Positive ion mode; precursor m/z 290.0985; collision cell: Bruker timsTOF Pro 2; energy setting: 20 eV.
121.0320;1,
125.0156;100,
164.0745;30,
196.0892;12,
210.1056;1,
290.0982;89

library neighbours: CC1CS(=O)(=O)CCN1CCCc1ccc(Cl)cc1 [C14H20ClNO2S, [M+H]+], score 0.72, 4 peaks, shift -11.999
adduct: [M+H]+
candidate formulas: C6H20ClN7S2 (+0.7 ppm), C13H20ClNO2S (+3.1 ppm), C13H14F3NO3 (-4.7 ppm), C8H20NO8P (-4.9 ppm); 42 CHNOPSFCl formulas within 10 ppm
formula: C13H20ClNO2S
diagnostic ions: 125.0156 = chlorobenzyl
groups: sulfone, tertiary amine, benzene ring, aryl chloride
smiles: Clc1ccccc1CN(CC)C(C)CS(C)(=O)=O
